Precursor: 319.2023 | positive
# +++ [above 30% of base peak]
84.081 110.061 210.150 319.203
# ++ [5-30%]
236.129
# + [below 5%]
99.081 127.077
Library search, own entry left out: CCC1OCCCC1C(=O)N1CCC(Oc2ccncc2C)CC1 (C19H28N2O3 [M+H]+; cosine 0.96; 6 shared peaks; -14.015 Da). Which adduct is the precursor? [M+H]+. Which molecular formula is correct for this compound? C18H26N2O3. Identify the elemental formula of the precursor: C18H27N2O3+. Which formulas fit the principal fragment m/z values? 210.150 C12H20NO2+; 110.061 C6H8NO+; 84.081 C5H10N+. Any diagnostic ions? 84.081 = tetrahydropyridinium (piperidine type). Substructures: amide; pyridine; piperidine. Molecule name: 3-methyl-4-{[1-(2-methyloxane-3-carbonyl)piperidin-4-yl]oxy}pyridine. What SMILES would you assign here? Cc1cnccc1OC1CCN(C(=O)C2CCCOC2C)CC1. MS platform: Bruker timsTOF Pro 2. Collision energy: 20 eV. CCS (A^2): 188.9.
